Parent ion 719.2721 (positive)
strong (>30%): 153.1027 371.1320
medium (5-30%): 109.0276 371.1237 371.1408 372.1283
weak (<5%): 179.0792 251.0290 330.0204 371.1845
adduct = [2M+Na]+
formula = C14H19F3N4O3
smiles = CC(NC(=O)Nc1ccc(OCC(F)(F)F)nc1)C(=O)NCCC
instrument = Bruker timsTOF Pro 2
collision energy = 60 eV
ccs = 247.9
